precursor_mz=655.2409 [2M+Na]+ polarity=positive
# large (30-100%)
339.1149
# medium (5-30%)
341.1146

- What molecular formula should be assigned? C14H21FN2O3S
- Which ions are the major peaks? 339.1149 C14H21FN2NaO3S+
- Which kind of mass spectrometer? Bruker timsTOF Pro 2
- CE: 20 eV
- CCS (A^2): 239.1
